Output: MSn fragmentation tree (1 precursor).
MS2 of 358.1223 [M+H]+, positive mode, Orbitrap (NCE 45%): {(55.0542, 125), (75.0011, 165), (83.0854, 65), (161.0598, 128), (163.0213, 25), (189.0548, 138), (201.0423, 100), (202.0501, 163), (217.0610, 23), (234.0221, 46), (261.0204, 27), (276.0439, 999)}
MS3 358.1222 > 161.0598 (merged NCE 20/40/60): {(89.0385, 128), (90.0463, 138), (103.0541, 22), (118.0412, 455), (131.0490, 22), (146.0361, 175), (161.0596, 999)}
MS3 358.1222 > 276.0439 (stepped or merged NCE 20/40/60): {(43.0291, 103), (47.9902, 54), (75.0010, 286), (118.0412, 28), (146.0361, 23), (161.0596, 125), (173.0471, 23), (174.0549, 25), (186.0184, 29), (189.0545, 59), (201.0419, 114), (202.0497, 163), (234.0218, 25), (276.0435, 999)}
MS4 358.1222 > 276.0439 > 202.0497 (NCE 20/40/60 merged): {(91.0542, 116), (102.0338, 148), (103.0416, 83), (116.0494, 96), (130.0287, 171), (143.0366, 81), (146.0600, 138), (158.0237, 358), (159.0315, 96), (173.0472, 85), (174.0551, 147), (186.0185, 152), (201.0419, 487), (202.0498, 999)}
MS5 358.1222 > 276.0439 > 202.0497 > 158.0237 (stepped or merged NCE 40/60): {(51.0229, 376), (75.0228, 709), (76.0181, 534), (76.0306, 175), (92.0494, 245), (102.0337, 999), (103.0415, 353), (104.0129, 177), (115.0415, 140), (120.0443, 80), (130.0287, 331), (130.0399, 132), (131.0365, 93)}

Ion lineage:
C18H20N3O3S+ -(C6H10)-> C12H10N3O3S+
Formula	C18H19N3O3S
Smiles	c12cc(OC)ccc1oc(=O)c(-c1nnc(NC3CCCCC3)s1)c2
Name	3-[5-(cyclohexylamino)-1,3,4-thiadiazol-2-yl]-6-methoxy-2H-chromen-2-one
